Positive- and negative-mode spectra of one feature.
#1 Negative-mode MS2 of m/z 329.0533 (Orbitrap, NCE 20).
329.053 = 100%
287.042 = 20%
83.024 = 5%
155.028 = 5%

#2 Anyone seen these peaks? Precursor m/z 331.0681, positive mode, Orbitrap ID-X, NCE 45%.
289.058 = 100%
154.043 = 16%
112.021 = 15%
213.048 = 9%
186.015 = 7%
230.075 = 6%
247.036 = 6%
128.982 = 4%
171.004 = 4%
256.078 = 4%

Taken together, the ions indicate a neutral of 330.0606 from 329.0533 as [M-H]-, 330.0608 from 331.0681 as [M+H]+.
Question: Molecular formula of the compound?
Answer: C15H14N4OS2
Question: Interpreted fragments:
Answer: from the [M+H]+ precursor, 289.058 C13H13N4S2+
Question: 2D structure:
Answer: CC(=O)Nc1nc(C)c(-c2csc(Nc3ccccc3)n2)s1
